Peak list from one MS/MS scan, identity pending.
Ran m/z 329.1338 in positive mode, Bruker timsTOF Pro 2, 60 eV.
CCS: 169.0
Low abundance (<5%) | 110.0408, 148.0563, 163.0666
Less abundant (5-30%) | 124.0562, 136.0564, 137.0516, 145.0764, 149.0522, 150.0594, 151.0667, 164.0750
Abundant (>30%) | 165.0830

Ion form [M+H]+; neutral M computed as 329.1338 - 1.0073 = 328.1265.
Of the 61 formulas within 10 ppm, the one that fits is C15H21FN2O3S (+2.5 ppm, RDBE 6).
MS2 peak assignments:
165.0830 C9H10FN2+, loss of C6H12O3S
151.0667 C8H8FN2+, loss of C7H14O3S
150.0594 C5H12NO2S+, loss of C10H10FNO
149.0522 C8H6FN2+, loss of C7H16O3S
145.0764 C9H9N2+, loss of C6H13FO3S
136.0564 C8H7FN+, loss of C7H15NO3S
124.0562 C7H7FN+, loss of C8H15NO3S
Bond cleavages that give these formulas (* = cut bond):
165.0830 *CN1CCN(*)c2cc(F)ccc21
151.0667 *N1CCN(*)c2cc(F)ccc21
149.0522 *N1CCN(*)c2cc(F)ccc21
Structure: CCCN1CCN(C(=O)C(C)S(C)(=O)=O)c2cc(F)ccc21 (C15H21FN2O3S).
